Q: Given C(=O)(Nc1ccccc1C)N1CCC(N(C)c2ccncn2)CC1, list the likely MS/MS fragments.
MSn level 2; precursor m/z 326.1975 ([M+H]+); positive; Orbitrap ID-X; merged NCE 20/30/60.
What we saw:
TALL [30-100%]: 84.081	110.071	193.145	219.124	326.198 | MEDIUM [5-30%]: 55.054	56.049	67.054
